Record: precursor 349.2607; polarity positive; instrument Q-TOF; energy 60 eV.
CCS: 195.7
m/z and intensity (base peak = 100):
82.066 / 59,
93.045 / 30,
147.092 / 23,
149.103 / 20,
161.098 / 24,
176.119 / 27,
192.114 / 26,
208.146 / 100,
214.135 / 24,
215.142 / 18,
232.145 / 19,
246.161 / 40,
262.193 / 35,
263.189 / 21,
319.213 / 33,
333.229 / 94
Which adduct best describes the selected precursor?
[M+H]+
Monoisotopic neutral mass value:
348.2525
PRECURSOR_FORMULA:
C19H33N4O2+
Which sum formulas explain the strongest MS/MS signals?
333.229 C18H29N4O2+, 319.213 C17H27N4O2+, 262.193 C15H24N3O+, 246.161 C14H20N3O+, 208.146 C11H18N3O+, 176.119 C10H14N3+, 93.045 C5H5N2+, 82.066 C5H8N+
Formula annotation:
C19H32N4O2
Inferred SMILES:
COCc1cc(N2CCC(NC(=O)C(C)C)CC2)nc(C(C)(C)C)n1
